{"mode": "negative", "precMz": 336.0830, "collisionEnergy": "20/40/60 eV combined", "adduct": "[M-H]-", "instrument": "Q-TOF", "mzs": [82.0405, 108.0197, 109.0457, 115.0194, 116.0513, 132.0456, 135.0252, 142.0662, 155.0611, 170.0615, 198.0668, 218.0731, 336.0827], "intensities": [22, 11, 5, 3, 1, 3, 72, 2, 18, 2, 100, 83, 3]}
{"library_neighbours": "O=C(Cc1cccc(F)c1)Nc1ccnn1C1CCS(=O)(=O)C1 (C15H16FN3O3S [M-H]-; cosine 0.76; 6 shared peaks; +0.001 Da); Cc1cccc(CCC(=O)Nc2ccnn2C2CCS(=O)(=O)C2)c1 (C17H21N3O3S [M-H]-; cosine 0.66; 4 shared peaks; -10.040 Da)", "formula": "C15H16FN3O3S", "smiles": "O=C(Cc1ccccc1F)Nc1ccnn1C1CCS(=O)(=O)C1", "name": "N-[1-(1,1-dioxo-1lambda6-thiolan-3-yl)-1H-pyrazol-5-yl]-2-(2-fluorophenyl)acetamide"}
